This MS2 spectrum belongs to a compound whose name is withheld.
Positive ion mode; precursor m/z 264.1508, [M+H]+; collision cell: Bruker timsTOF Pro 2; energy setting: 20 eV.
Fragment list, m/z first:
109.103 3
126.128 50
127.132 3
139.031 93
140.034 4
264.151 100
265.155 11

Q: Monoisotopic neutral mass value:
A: 263.1434
Q: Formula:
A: C14H18FN3O
Q: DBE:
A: 7
Q: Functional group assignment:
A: urea; pyridine; aryl fluoride
Q: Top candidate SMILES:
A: C12(CCCCC1)CN(C(=O)Nc1ccc(F)nc1)C2
